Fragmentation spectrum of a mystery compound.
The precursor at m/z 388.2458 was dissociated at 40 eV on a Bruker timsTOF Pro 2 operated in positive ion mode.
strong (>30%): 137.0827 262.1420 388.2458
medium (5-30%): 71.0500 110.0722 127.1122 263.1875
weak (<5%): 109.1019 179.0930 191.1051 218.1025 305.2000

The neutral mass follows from [M+H]+ as 388.2458 - 1.0073 = 387.2385 Da.
Accurate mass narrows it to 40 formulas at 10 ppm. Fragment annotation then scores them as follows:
C19H29N7O2 +0.6 ppm, 100%
C16H30FN7O3 -2.3 ppm, 99%
C23H33NO4 -6.3 ppm, 99%
Peak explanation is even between C19H29N7O2 and C23H33NO4. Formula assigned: C19H29N7O2 (+0.6 ppm, RDBE 9).
Working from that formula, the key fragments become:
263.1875 C14H23N4O+, loss of C5H7N3O
262.1420 C11H16N7O+, loss of C8H14O
191.1051 C8H11N6+, loss of C11H19NO2
137.0827 C6H9N4+, loss of C13H21N3O2
127.1122 C8H15O+, loss of C11H15N7O
110.0722 C5H8N3+, loss of C14H22N4O2
71.0500 C4H7O+, loss of C15H23N7O
Parts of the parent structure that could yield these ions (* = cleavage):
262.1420 *Nc1cc(N2CCOC(c3nc(C)n[nH]3)C2)ncn1
127.1122 *C1CCCOC1C(C)C
110.0722 *CC(*)c1nc(C)n[nH]1
71.0500 *OC(*)C(C)C
Assigned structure Cc1n[nH]c(C2CN(c3cc(NC4CCCOC4C(C)C)ncn3)CCO2)n1; molecular formula C19H29N7O2.
Chiral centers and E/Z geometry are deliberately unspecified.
